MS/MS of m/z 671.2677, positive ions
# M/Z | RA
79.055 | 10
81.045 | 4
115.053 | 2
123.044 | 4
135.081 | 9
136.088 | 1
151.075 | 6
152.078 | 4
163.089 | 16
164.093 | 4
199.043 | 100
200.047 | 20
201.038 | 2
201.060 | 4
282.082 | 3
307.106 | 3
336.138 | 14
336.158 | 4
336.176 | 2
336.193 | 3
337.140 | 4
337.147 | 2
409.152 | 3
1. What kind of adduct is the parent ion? [2M+H]+
2. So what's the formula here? C16H21N3O3S
3. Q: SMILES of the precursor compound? C1(C)CN(S(=O)(=O)c2ccc(OCC)c(C)c2)Cc2c[nH]nc21
4. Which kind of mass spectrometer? Bruker timsTOF Pro 2
5. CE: 60 eV
6. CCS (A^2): 271.6
